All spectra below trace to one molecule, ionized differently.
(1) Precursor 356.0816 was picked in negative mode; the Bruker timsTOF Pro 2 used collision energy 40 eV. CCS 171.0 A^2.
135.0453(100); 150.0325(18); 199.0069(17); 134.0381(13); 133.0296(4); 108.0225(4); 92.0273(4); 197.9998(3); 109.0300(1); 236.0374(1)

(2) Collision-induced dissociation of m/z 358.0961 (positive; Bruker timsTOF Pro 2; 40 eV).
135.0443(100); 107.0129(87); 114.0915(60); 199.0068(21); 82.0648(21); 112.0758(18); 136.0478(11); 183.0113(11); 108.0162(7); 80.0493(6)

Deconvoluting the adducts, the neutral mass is 357.0889 from 356.0816 as [M-H]-; 357.0888 from 358.0961 as [M+H]+.
{"formula": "C15H19NO7S", "fragments": "from the [M-H]- precursor, 199.0069 C8H7O4S-; 135.0453 C8H7O2-; 134.0381 C8H6O2-; 133.0296 C8H5O2-; 108.0225 C6H4O2-", "smiles": "C1(COC)(C(=O)O)CCCN1S(=O)(=O)c1cccc2c1OCCO2"}
